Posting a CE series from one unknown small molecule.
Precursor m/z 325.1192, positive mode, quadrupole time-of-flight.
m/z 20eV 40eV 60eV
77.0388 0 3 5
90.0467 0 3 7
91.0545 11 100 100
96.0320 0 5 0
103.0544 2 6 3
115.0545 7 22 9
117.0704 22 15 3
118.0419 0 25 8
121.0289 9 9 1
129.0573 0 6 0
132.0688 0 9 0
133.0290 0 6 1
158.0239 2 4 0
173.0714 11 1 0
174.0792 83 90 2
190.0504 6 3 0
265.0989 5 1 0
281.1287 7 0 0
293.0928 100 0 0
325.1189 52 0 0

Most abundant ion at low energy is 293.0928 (C17H13N2O3+); at high energy it is 91.0545 (C7H7+).
1. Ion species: [M+H]+
2. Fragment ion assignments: 293.0928 C17H13N2O3+; 174.0792 C10H10N2O+; 173.0714 C10H9N2O+; 118.0419 C8H6O+; 91.0545 C7H7+
3. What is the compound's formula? C18H16N2O4
4. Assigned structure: COC(=O)c1ccc(OCc2nnc(Cc3ccccc3)o2)cc1
5. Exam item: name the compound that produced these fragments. methyl 4-[(5-benzyl-1,3,4-oxadiazol-2-yl)methoxy]benzoate
